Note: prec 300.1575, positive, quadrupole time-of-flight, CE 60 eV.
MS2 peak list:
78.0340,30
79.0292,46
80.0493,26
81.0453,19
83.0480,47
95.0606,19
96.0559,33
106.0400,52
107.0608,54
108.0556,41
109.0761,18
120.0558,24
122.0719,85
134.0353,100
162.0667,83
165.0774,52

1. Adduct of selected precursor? [M+H]+
2. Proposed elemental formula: C14H17N7O
3. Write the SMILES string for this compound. C1Cc2ncnn2CC1NC(=O)Nc1cnc(C2CC2)nc1
